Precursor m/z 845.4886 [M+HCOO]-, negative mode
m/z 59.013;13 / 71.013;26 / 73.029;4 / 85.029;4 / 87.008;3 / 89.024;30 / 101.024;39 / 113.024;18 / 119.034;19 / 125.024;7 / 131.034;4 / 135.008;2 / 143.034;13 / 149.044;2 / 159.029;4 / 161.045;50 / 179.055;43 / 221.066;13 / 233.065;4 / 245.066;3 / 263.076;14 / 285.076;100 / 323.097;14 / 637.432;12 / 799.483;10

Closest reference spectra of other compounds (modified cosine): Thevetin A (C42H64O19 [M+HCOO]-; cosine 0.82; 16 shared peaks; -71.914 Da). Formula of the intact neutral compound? C42H72O14. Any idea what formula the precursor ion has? C43H73O16-. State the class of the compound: Lipids and lipid-like molecules > Steroids and steroid derivatives. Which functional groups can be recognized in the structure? alcohol; glycoside; steroid-type tetracycle. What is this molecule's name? Mogroside IIA1. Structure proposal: OC1C(CO)OC(OCC2OC(OC(CCC(C)C3CCC4(C)C5CC=C6C(CCC(O)C6(C)C)C5(C)C(O)CC34C)C(C)(C)O)C(O)C(O)C2O)C(O)C1O. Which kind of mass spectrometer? Orbitrap ID-X. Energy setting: NCE 30%.
